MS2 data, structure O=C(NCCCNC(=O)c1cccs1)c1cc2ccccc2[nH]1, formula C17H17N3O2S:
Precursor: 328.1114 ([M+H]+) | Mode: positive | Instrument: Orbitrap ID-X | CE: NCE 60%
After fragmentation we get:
  89.0383 8
  110.9897 100 = C5H3OS+
  116.0493 15 = C8H6N+
  118.0649 4 = C8H8N+
  134.0599 2
  140.0164 4 = C6H6NOS+
  144.0443 84 = C9H6NO+
  168.0478 21 = C8H10NOS+
